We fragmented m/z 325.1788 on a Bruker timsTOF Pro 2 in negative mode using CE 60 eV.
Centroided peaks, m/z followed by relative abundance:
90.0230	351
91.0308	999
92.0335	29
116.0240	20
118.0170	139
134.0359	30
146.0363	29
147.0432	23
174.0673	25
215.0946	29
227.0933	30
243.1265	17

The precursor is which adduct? [M-H]-. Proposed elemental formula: C17H22N6O. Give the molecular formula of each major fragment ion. 134.0359 C6H4N3O-; 91.0308 C5H3N2-; 90.0230 C5H2N2-. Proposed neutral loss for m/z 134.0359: C11H17N3. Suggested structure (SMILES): CN1CCCC(CNC(=O)c2cc(C#N)c[nH]2)C1c1ccnn1C.
